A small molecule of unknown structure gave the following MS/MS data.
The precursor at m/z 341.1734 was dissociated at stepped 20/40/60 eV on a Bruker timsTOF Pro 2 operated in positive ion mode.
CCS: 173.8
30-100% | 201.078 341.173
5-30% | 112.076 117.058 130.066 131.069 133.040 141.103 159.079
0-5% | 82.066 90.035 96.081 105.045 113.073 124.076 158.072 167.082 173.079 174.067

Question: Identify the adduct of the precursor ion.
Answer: [M+H]+
Question: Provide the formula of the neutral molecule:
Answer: C17H20N6O2
Question: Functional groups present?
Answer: lactam; urea; pyridine; pyrrolidine; pyrazole
Question: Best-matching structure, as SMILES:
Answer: O=C1CC2(CCN(C(=O)NCc3ccnc(-n4cccn4)c3)C2)CN1
